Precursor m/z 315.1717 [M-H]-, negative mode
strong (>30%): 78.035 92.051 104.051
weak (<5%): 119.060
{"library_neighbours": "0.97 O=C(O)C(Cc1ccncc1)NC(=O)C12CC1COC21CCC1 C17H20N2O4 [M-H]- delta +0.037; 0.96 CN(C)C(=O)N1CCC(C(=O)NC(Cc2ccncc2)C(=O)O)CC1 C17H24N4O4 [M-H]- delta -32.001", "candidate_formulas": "C18H24N2O3 (+0.9 ppm), C12H25N6O2P (+4.2 ppm), C14H20N8O (+9.4 ppm); 24 CHNOPSFCl formulas within 10 ppm", "formula": "C18H24N2O3", "precursor_ion": "C18H23N2O3-", "fragments": "119.060 C7H7N2-, 104.051 C7H6N-, 92.051 C6H6N-, 78.035 C5H4N-", "smiles": "CC(C)=CC1C(C(=O)NC(Cc2ccncc2)C(=O)O)C1(C)C", "name": "2-{[2,2-dimethyl-3-(2-methylprop-1-en-1-yl)cyclopropyl]formamido}-3-(pyridin-4-yl)propanoic acid", "instrument": "Bruker timsTOF Pro 2", "collision_energy": "60 eV", "ccs": "183.8"}
